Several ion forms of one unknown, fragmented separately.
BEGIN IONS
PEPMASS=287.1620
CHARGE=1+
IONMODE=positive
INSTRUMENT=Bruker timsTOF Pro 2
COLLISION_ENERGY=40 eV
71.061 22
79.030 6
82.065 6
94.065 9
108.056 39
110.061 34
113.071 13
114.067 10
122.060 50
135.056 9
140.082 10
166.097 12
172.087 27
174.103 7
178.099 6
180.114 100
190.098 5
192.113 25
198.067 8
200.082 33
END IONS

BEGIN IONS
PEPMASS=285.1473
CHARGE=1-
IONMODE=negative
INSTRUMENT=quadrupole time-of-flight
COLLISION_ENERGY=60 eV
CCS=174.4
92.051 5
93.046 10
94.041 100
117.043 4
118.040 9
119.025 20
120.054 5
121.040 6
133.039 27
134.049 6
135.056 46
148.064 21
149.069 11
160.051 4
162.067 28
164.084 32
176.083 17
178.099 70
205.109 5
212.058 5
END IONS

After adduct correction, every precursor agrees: 286.1547 from 287.1620 as [M+H]+; 286.1546 from 285.1473 as [M-H]-.
What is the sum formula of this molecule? C14H18N6O. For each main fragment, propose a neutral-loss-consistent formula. from the [M-H]- precursor, 178.099 C9H12N3O-; 164.084 C8H10N3O-; 162.067 C8H8N3O-; 135.056 C7H7N2O-; 94.041 C4H4N3-. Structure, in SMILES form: N(C)(C)c1nc(O)cc(C2CCN(c3cnccn3)C2)n1.
